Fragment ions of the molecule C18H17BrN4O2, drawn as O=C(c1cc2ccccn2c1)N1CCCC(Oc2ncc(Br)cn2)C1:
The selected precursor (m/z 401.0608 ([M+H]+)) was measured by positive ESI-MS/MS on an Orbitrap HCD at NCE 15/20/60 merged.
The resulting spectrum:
strong (>30%): 144.044 [C9H6NO+] 227.118 [C14H15N2O+]
medium (5-30%): 116.049 [C8H6N+] 401.061 [C18H18BrN4O2+]
weak (<5%): 134.060 [C8H8NO+]
